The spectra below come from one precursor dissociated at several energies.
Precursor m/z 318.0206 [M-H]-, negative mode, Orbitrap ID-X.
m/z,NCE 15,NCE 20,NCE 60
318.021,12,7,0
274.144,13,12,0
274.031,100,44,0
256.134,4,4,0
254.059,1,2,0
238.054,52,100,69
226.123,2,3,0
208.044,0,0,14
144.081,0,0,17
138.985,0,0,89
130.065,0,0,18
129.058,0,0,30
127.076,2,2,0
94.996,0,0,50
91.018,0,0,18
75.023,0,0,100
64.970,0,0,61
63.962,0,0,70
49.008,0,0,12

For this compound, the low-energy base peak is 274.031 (C11H13ClNO3S-) and the high-energy base peak is 75.023 (C6H3-).
What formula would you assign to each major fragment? 274.031 C11H13ClNO3S-; 238.054 C11H12NO3S-; 208.044 C10H10NO2S-; 138.985 C6H3O2S-; 91.018 C6H3O-; 75.023 C6H3-; 64.970 HO2S-; 63.962 O2S-. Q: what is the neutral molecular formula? C12H14ClNO5S. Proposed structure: CC1(CNS(=O)(=O)c2ccc(C(=O)O)c(Cl)c2)COC1.
